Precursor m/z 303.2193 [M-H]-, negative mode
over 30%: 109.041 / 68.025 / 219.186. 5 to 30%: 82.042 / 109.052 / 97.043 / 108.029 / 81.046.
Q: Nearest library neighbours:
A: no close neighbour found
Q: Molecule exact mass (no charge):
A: 304.2263
Q: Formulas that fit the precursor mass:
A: C17H28N4O (+0.9 ppm), C17H36S2 (+2.4 ppm), C17H33FOS (+9.7 ppm); 8 CHNOPSFCl formulas within 10 ppm
Q: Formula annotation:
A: C17H28N4O
Q: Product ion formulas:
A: 109.052 C4H5N4-, 82.042 C3H4N3-, 68.025 C2H2N3-
Q: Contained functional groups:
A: amide
Q: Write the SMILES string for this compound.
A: C1CCCC(C2(CNC(=O)Cn3ccnn3)CCCCC2)C1
Q: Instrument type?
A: Bruker timsTOF Pro 2
Q: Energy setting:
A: 60 eV
Q: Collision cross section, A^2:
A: 179.3
